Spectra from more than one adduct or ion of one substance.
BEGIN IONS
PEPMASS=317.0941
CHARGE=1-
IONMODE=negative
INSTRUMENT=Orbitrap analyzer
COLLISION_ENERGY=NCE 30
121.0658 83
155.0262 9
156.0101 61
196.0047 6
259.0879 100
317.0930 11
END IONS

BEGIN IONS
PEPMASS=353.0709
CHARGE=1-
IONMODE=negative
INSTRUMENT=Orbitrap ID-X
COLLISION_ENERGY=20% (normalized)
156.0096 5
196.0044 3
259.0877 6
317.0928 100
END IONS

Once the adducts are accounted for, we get 318.1014 from 317.0941 as [M-H]-; 318.1015 from 353.0709 as [M+Cl]-.
1. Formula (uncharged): C16H15FN2O4
2. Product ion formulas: from the [M-H]- precursor, 259.0879 C14H12FN2O2-; 196.0047 C8H3FNO4-; 155.0262 C6H4FN2O2-; 121.0658 C8H9O-
3. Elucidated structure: c1cc(NC(=O)COc2ccc(CC)cc2)cc([N+](=O)[O-])c1F
